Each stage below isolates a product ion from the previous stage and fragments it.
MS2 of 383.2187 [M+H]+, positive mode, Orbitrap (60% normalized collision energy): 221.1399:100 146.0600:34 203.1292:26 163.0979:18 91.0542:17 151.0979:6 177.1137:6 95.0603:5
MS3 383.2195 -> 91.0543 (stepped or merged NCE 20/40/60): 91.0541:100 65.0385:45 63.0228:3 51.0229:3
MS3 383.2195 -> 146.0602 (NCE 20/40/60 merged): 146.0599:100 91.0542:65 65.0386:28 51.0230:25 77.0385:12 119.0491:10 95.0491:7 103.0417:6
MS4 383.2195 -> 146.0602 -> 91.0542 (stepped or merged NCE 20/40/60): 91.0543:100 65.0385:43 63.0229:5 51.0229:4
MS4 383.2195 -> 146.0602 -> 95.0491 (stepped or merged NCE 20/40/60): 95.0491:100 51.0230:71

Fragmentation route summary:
C20H27N6O2+ -(C13H20N6O2)-> C7H7+
C20H27N6O2+ -(C11H19N5O)-> C9H8NO+ -(C2HNO)-> C7H7+
C20H27N6O2+ -(C11H19N5O)-> C9H8NO+ -(C3HN)-> C6H7O+
Formula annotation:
C20H26N6O2
Translate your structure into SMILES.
COc1ccc(CNCC2CC(O)CN2c2cc(N(C)C)ncn2)cc1C#N
